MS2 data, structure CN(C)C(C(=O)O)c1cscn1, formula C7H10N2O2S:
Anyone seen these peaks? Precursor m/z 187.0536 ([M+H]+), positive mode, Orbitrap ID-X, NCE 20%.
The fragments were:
(187.054 0.08)
(143.064 1.00)
(141.048 0.08)
(128.040 0.09)
(116.053 0.48)
(100.021 0.28)
(98.006 0.02)
(97.076 0.10)
(85.088 0.05)
(82.065 0.05)
(44.049 0.03)
